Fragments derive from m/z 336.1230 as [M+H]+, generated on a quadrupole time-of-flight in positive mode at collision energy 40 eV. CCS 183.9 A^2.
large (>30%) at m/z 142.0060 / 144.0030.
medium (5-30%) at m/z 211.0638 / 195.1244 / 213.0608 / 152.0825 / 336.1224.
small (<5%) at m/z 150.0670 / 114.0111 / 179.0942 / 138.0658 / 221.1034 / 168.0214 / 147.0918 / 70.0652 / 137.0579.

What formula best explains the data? C15H18ClN5O2. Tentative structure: COc1cc(N2CCN(C(=O)c3cc(Cl)cn3C)CC2)ncn1.
